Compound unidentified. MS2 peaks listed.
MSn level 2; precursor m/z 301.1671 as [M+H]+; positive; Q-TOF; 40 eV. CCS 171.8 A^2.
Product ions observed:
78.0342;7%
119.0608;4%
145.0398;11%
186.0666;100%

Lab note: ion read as [M+H]+, so M = 301.1671 - 1.0073 = 300.1598 Da.
Elemental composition C16H20N4O2 (+4.0 ppm, RDBE 9), picked from 25 formulas within 10 ppm.
Fragment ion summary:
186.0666 C10H8N3O+, loss of C6H13NO
145.0398 C8H5N2O+, loss of C8H16N2O
78.0342 C5H4N+, loss of C11H17N3O2
Bond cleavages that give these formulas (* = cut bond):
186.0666 *C(=O)c1cnn(-c2ccccn2)c1C
78.0342 *c1ccccn1
With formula C16H20N4O2, the structure that explains the spectrum is n1ccccc1-n1ncc(C(=O)N2CC(C)C(CO)C2)c1C.
